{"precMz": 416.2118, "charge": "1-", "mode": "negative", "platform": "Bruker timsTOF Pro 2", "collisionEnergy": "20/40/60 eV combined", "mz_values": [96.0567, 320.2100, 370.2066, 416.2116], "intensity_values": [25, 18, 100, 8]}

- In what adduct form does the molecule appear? [M+HCOO]-
- Determine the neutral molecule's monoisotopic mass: 371.2133
- Identify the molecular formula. C17H27F2N5O2
- Structure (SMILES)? O=C(NCc1nccn1C(F)F)NCC1(N2CCOCC2)CCCCC1
